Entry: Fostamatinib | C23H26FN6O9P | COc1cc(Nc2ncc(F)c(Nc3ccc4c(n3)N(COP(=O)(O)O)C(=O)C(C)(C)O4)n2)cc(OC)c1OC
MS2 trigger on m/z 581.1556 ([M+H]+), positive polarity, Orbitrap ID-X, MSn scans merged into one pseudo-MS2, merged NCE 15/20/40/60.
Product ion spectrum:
483.179 999 C23H24FN6O5+
433.128 98
405.132 72
453.134 72
347.090 60
240.089 56
310.094 55
415.117 55
